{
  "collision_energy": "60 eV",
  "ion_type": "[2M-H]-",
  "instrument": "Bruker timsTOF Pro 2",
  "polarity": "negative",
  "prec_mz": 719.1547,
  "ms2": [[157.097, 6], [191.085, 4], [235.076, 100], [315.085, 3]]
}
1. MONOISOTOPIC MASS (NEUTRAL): 360.0814
2. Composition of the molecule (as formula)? C14H20N2O5S2
3. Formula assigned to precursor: C28H39N4O10S4-
4. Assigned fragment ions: 235.076 C8H15N2O4S-, 191.085 C7H15N2O2S-, 157.097 C7H13N2O2-
5. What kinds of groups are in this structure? carboxylic acid, amide, sulfonamide, piperidine, thiophene
6. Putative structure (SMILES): CS(=O)(=O)N1CCC(N(CC(=O)O)C(=O)Cc2cccs2)CC1
